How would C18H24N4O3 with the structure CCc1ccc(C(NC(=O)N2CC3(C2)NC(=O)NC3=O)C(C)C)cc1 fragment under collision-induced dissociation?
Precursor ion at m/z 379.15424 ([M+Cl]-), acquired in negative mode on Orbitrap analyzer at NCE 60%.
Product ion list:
[41.99804/5 <CNO->;44.99767/2;111.01936/100 <C4H3N2O2->;140.04582/61]
